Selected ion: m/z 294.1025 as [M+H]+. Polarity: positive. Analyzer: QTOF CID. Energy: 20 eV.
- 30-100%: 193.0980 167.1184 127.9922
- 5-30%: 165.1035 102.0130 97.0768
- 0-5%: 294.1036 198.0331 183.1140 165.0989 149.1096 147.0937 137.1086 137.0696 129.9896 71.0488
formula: C12H15N5O2S
name: (2S,3S)-2-(1-ethyl-1H-pyrazol-4-yl)-N-(1,3,4-thiadiazol-2-yl)oxolane-3-carboxamide
smiles: CCn1cc(C2OCCC2C(=O)Nc2nncs2)cn1
